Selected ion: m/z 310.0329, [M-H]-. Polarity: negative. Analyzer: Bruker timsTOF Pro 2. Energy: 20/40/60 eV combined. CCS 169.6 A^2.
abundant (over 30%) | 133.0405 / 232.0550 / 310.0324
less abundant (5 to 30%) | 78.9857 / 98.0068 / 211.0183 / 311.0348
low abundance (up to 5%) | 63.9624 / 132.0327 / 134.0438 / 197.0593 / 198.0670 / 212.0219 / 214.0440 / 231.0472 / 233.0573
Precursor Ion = C12H12N3O3S2-
Formula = C12H13N3O3S2
Smiles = Cc1ncc(C(=O)Nc2ccccc2NS(C)(=O)=O)s1
